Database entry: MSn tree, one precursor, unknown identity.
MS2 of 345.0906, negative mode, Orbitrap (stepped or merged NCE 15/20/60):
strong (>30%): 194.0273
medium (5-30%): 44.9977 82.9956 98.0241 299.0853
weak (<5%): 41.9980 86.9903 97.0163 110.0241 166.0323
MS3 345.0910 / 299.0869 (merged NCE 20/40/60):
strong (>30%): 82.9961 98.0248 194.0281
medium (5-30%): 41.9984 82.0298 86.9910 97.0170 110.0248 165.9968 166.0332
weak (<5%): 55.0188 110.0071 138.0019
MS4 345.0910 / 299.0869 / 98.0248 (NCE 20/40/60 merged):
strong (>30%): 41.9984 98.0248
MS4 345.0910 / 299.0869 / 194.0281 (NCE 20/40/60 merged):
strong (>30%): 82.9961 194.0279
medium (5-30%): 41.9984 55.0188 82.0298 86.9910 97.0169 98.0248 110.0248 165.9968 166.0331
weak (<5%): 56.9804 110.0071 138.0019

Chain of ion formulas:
C17H17N2O4S-, minus CH2O2 gives C16H15N2O2S-, minus C12H11NS gives C4H4NO2-
C17H17N2O4S-, minus CH2O2 gives C16H15N2O2S-, minus C7H7N gives C9H8NO2S-
- Precursor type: [M+HCOO]-
- Molecular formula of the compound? C16H16N2O2S
- Candidate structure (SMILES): O=C(NCc1cccs1)C1CC(=O)N(c2ccccc2)C1
